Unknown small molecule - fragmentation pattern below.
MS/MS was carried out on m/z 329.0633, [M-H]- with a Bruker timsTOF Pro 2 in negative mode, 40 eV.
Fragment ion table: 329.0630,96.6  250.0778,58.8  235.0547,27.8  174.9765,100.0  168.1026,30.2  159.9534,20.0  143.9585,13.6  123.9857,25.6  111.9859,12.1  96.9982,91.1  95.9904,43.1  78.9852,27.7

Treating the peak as [M-H]- leaves a neutral of 329.0633 + 1.0073 = 330.0706 Da.
90 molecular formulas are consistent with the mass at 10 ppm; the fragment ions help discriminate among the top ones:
C13H18N2O4S2 -0.7 ppm, 100%
C10H16F2N2O6S +2.6 ppm, 100%
C12H16FN4O2PS -3.0 ppm, 97%
Parsimony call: C13H18N2O4S2 (-0.7 ppm, RDBE 6) beats C10H16F2N2O6S, which covers the fragments equally but needs more heteroatom kinds.
Fragments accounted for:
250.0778 C12H14N2O2S-, loss of CH3O2S
235.0547 C11H11N2O2S-, loss of C2H6O2S
174.9765 C5H5NO2S2-, loss of C8H12NO2
159.9534 C4H2NO2S2-, loss of C9H15NO2
123.9857 C5H2NOS-, loss of C8H15NO3S
95.9904 C4H2NS-, loss of C9H15NO4S
78.9852 CH3O2S-, loss of C12H14N2O2S
Substructure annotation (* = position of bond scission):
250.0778 *c1ccsc1NC(=O)C(CC)N1CCCC1=O
235.0547 *CC(C(=O)Nc1sccc1*)N1CCCC1=O
174.9765 *Nc1sccc1S(C)(=O)=O
159.9534 *Nc1sccc1S(*)(=O)=O
Final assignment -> N-(3-methanesulfonylthiophen-2-yl)-2-(2-oxopyrrolidin-1-yl)butanamide, C13H18N2O4S2, CCC(C(=O)Nc1sccc1S(C)(=O)=O)N1CCCC1=O
